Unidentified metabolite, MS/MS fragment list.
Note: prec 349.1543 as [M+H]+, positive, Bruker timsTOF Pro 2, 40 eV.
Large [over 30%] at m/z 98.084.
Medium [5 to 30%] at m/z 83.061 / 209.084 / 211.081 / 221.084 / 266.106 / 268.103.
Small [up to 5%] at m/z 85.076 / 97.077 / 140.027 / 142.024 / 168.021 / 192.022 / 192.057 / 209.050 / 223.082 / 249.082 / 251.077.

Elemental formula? C16H21ClN6O
Which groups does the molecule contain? amide; tertiary amine; benzene ring; piperazine; aryl chloride
Give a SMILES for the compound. Cn1cnnc1CN1CCN(C(C(N)=O)c2ccc(Cl)cc2)CC1
